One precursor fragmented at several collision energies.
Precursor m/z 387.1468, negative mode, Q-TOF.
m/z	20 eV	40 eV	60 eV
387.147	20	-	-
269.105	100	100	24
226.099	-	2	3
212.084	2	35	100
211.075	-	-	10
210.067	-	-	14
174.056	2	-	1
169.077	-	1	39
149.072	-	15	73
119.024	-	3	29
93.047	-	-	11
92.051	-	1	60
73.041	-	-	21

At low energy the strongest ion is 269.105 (C14H13N4O2-), but at high energy 212.084 (C12H10N3O-) outgrows it.
adduct: [M-H]-
fragments: 269.105 C14H13N4O2-; 212.084 C12H10N3O-; 210.067 C12H8N3O-; 169.077 C11H9N2-; 149.072 C8H9N2O-; 119.024 C6H3N2O-; 93.047 C5H5N2-; 92.051 C6H6N-
formula: C22H20N4O3
smiles: O=C(Cc1ccccc1)NCC(=O)Nc1cccc(C(=O)Nc2ccccn2)c1
